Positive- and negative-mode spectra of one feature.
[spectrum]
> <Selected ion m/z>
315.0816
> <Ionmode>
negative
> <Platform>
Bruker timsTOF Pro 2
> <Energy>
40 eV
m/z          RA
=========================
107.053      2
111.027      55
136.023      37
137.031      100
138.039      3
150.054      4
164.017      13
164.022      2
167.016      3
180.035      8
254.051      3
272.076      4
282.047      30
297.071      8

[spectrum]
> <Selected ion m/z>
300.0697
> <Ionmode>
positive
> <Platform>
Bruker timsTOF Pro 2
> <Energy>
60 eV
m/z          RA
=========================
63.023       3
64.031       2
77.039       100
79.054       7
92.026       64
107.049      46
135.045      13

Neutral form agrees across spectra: 316.0889 from 315.0816 as [M-H]-; 316.0890 from 300.0697 as [M+H-NH3]+.
formula: C16H16N2O3S
fragments: from the [M+H-NH3]+ precursor, 135.045 C8H7O2+, 107.049 C7H7O+, 92.026 C6H4O+, 79.054 C6H7+, 77.039 C6H5+
smiles: COc1cccc(C(=O)Nc2sc3c(c2C(N)=O)CCC3)c1
